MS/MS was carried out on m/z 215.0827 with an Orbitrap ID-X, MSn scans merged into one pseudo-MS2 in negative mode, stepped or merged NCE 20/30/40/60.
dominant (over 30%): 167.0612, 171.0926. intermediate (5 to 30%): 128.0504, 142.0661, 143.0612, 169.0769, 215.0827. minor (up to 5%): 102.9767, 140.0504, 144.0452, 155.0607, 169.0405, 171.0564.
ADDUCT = [M-H]-
NEUTRAL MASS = 216.0899
PRECURSOR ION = C12H11N2O2-
FRAGMENTS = 171.0926 C11H11N2-; 169.0769 C11H9N2-; 167.0612 C11H7N2-
NEUTRAL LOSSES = CO2 (carbon dioxide) to 171.0926, CH2O2 (formic acid (or H2O + CO)) to 169.0769
FORMULA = C12H12N2O2
RDBE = 8
GROUPS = carboxylic acid, benzene ring, pyridine
SMILES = CN(C)c1cc(C(=O)O)c2ccccc2n1
NAME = 2-(dimethylamino)quinoline-4-carboxylic acid
